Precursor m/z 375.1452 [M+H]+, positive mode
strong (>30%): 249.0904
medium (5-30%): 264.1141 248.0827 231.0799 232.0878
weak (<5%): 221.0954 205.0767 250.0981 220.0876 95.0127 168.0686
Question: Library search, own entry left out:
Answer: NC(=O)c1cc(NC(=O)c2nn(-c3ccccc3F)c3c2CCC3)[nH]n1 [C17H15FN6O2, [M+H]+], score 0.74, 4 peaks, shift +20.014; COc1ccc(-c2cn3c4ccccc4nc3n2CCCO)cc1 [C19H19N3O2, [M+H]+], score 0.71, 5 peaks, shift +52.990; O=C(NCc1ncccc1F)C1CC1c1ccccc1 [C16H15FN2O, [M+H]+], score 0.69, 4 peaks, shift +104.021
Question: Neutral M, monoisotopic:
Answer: 374.1379
Question: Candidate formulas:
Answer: C21H18N4O3 (+0.1 ppm), C12H28FN4O2PS2 (+1.0 ppm), C14H18N10OS (-1.7 ppm), C15H19N8O2P (+2.8 ppm); 54 CHNOPSFCl formulas within 5 ppm
Question: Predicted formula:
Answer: C21H18N4O3
Question: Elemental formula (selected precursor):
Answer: C21H19N4O3+
Question: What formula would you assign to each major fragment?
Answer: 264.1141 C16H14N3O+; 248.0827 C15H10N3O+; 232.0878 C15H10N3+
Question: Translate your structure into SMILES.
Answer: COc1ccc2c(n1)c(CCNC(=O)c1ccco1)c1n2Cc2cccnc2-1
Question: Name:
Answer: nmdpef
Question: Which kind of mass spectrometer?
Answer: Orbitrap ID-X
Question: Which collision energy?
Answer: NCE 60%
